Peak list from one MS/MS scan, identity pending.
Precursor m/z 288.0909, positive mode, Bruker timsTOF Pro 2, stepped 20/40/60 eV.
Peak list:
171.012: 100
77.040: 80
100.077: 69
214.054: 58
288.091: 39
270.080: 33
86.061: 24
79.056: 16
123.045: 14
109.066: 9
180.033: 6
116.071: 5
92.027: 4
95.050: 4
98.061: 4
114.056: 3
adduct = [M+H]+
formula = C12H17NO5S
smiles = COc1ccccc1S(=O)(=O)N1CCOCC1CO
